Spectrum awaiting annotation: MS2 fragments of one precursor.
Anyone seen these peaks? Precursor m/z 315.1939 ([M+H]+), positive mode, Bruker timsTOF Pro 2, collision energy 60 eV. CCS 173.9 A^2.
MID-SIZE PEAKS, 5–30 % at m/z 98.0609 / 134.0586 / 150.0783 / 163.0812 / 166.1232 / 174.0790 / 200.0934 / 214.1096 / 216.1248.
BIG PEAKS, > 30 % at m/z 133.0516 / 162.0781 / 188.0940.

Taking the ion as [M+H]+, the neutral mass is 315.1939 - 1.0073 = 314.1866 Da.
The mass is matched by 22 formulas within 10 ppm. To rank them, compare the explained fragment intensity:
C16H22N6O +3.5 ppm, 96%
C13H23FN6O2 -0.1 ppm, 90%
C14H27N4O2P -1.7 ppm, 77%
C15H27ClN4O -2.3 ppm, 71%
Preferred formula C16H22N6O -- +3.5 ppm, RDBE 9, strongest fragment support.
Proposed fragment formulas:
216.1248 C11H14N5+, loss of C5H9NO
214.1096 C11H12N5+, loss of C5H11NO
200.0934 C10H10N5+, loss of C6H13NO
188.0940 C9H10N5+, loss of C7H13NO
174.0790 C8H8N5+, loss of C8H15NO
162.0781 C7H8N5+, loss of C9H15NO
133.0516 C6H5N4+, loss of C10H18N2O
Rough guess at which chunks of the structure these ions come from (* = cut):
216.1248 *C1CCN(c2ncnc3c2cnn3C)CC1
214.1096 *C1CCN(c2ncnc3c2cnn3C)CC1
200.0934 *C1CCN(c2ncnc3c2cnn3*)CC1
133.0516 *c1ncnc2c1cnn2C
Formula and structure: C16H22N6O; Cn1ncc2c(N3CCC(C(=O)N4CCCC4)CC3)ncnc21
